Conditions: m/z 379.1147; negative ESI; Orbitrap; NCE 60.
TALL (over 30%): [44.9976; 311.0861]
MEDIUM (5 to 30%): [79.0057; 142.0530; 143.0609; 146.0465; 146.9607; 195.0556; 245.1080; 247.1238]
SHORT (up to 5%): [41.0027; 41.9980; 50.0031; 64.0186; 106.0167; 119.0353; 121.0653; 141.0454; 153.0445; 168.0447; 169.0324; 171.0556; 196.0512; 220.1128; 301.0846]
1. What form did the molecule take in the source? [M+HCOO]-
2. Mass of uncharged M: 334.1178
3. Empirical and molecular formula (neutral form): C17H14N6O2
4. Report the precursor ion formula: C18H15N6O4-
5. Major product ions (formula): 301.0846 C16H9N6O-, 143.0609 C9H7N2-, 142.0530 C9H6N2-, 41.9980 CNO-, 41.0027 C2HO-
